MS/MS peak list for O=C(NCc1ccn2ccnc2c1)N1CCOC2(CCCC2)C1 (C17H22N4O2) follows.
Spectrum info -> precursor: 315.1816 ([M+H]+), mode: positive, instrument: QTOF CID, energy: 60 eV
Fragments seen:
abundant [over 30%]: 174.067 [C9H8N3O+]	132.069 [C8H8N2+]. less abundant [5 to 30%]: 131.061 [C8H7N2+]. low abundance [up to 5%]: 146.072 [C8H8N3+]	118.053 [C7H6N2+].
Ion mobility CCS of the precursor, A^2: 182.3
